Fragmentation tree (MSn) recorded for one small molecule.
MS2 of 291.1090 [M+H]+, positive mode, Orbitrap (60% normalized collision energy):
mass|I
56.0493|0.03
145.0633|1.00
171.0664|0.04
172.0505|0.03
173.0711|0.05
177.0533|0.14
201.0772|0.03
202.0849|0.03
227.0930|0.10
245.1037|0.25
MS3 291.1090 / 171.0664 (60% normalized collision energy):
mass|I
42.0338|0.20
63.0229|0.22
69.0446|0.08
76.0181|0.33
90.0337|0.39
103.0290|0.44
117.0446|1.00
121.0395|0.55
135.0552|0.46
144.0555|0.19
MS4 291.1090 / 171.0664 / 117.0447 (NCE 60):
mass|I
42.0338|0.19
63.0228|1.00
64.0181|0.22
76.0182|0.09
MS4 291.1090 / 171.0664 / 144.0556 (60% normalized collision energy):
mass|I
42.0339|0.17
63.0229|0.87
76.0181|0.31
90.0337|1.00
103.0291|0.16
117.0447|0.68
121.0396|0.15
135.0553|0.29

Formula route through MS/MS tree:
C13H15N4O4+, minus C4H8O4 gives C9H7N4+, minus C2H2N2 gives C7H5N2+
C13H15N4O4+, minus C4H8O4 gives C9H7N4+, minus CHN gives C8H6N3+
- Top-ranked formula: C13H14N4O4
- 2D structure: CC(O)(CNC(=O)c1ccc(-n2ccnc2)nc1)C(=O)O
